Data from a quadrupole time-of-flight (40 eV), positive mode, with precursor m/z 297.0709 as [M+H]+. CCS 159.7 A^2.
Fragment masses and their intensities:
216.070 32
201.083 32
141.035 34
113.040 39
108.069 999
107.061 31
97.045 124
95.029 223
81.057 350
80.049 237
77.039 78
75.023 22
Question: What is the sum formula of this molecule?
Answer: C13H13FN2O3S
Question: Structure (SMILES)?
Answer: COc1ccc(F)cc1S(=O)(=O)Nc1cccc(C)n1
